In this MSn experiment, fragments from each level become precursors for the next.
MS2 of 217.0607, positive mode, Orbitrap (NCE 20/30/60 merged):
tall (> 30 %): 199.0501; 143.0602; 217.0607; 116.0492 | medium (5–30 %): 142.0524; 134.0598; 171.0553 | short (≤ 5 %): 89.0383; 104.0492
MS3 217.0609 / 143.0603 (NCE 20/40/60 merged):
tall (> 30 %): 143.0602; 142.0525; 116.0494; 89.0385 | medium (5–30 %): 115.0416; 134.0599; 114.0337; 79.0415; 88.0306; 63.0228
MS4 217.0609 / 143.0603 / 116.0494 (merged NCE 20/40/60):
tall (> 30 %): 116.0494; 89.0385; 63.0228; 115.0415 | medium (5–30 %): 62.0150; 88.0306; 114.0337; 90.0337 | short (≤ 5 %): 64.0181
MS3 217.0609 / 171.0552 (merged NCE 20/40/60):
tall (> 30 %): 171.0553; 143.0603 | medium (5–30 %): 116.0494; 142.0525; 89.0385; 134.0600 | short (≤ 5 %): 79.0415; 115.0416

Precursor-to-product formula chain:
C11H9N2O3+, minus C2H2O3 gives C9H7N2+, minus CHN gives C8H6N+
C11H9N2O3+, minus CH2O2 gives C10H7N2O+
Adduct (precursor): [M+H]+. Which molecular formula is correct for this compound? C11H8N2O3. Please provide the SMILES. O=C(O)c1ccc(-c2cccnc2)[nH]c1=O.
